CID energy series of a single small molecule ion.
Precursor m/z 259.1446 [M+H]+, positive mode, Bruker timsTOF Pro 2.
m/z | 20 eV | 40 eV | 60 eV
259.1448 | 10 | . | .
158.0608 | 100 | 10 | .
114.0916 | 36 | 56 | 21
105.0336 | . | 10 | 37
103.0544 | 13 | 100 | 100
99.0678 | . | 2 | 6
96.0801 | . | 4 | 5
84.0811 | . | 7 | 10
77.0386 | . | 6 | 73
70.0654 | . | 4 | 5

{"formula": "C15H18N2O2", "smiles": "CC1CN(Cc2ncc(-c3ccccc3)o2)CCO1"}
